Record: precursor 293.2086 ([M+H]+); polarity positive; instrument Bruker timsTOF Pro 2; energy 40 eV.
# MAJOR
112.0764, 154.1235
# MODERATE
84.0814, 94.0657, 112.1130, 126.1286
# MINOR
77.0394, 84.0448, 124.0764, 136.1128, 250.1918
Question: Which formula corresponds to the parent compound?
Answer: C14H24N6O
Question: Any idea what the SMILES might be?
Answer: C1CC(C(=O)N2CCCC2c2nnn[nH]2)CCN1C(C)C
